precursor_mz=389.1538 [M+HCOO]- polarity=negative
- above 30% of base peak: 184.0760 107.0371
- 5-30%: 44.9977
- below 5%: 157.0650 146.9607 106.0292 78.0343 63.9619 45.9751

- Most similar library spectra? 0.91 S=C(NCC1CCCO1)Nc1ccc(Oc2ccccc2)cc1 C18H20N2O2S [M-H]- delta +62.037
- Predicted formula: C19H24N2O2S
- Which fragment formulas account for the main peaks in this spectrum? 184.0760 C12H10NO-, 107.0371 C6H5NO-
- Which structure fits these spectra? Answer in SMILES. CC(C)OCCCNC(=S)Nc1ccc(Oc2ccccc2)cc1
- MS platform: Orbitrap ID-X
- CE: NCE 60%
